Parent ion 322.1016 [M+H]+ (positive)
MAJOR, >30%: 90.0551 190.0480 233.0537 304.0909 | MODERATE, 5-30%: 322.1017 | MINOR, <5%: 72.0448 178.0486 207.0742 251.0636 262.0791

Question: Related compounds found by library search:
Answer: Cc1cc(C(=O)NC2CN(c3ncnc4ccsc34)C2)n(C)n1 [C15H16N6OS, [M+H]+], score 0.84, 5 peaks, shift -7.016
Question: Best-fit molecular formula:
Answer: C12H14F3N3O4
Question: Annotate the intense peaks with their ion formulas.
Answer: 304.0909 C12H13F3N3O3+, 233.0537 C9H8F3N2O2+, 207.0742 C8H10F3N2O+, 190.0480 C8H7F3NO+, 90.0551 C3H8NO2+
Question: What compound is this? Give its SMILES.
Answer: O=C(O)CCNC(=O)NCc1cccnc1OCC(F)(F)F
Question: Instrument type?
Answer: Bruker timsTOF Pro 2
Question: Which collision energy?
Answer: 20 eV
Question: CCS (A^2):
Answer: 163.4
